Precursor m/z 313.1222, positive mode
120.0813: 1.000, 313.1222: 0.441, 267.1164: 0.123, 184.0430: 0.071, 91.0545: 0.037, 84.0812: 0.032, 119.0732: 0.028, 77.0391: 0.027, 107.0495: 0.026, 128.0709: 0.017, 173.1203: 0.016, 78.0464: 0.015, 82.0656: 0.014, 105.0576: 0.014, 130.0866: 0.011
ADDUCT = [M+H]+
CANDIDATE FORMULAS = C14H20N2O4S (+1.7 ppm), C9H18ClF5N4 (+2.9 ppm), C15H21FN2S2 (+6.1 ppm), C11H24N2O4S2 (-9.1 ppm); 51 CHNOPSFCl formulas within 10 ppm
FORMULA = C14H20N2O4S
FRAGMENTS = 267.1164 C13H19N2O2S+; 184.0430 C8H10NO2S+; 120.0813 C8H10N+; 91.0545 C7H7+; 84.0812 C5H10N+
NEUTRAL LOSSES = CH2O2 (formic acid (or H2O + CO)) to 267.1164
DIAGNOSTIC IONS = 91.0545 = benzyl/tropylium; 77.0391 = phenyl
NAME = 2-methyl-1-{[4-(methylsulfamoyl)phenyl]methyl}pyrrolidine-2-carboxylic acid
SMILES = CNS(=O)(=O)c1ccc(CN2CCCC2(C)C(=O)O)cc1
INSTRUMENT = Bruker timsTOF Pro 2
COLLISION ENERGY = stepped 20/40/60 eV
CCS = 177.2
